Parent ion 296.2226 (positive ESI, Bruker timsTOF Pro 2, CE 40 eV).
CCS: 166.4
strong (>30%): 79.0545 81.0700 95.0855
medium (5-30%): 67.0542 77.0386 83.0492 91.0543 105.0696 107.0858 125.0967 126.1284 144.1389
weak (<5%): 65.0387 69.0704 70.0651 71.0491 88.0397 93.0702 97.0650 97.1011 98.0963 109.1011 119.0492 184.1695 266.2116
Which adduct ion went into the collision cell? [M+H]+
Label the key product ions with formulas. 144.1389 C8H18NO+; 126.1284 C8H16N+; 125.0967 C8H13O+; 107.0858 C8H11+; 95.0855 C7H11+; 91.0543 C7H7+; 81.0700 C6H9+; 79.0545 C6H7+
What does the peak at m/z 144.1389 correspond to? C8H18NO+
Which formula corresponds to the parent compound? C17H29NO3
Number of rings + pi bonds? 4
Which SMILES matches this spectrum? CCC1(CO)CCCN(C(=O)C2(C3CC3)CCOCC2)C1
